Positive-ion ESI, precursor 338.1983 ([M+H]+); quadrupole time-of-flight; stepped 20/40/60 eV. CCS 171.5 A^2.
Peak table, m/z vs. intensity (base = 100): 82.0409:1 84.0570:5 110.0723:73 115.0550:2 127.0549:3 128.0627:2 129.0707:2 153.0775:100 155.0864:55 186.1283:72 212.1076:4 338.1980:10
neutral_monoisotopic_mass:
337.1903
Annotated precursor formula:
C19H24N5O+
Ion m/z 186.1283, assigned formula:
C13H16N+
Elemental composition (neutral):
C19H23N5O
Any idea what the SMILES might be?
CC(NC(=O)N(C)CCc1cccc2ccccc12)c1nncn1C
